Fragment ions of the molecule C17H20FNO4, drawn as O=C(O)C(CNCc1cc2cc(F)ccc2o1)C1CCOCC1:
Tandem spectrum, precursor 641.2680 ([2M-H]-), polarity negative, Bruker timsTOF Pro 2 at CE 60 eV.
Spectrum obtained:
strong (>30%): 135.025
medium (5-30%): 122.098 143.071 152.108 164.052 302.120
